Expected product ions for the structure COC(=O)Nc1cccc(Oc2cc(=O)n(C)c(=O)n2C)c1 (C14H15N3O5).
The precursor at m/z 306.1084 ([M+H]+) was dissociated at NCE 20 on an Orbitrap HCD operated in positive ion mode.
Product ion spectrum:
82.0286 / 66
150.0912 / 23
217.0607 / 91
249.0869 / 20
274.0822 / 86
306.1082 / 999
